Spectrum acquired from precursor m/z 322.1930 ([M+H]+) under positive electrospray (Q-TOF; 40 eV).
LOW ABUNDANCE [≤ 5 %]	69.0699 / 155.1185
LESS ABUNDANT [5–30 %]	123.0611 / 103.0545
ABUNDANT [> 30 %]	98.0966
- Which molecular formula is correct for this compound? C17H24FN3O2
- Fragmentation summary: 123.0611 C8H8F+, 103.0545 C8H7+, 98.0966 C6H12N+, 69.0699 C5H9+
- Structure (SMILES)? CC(NC(=O)CNC(=O)CN1CCCC1C)c1ccc(F)cc1
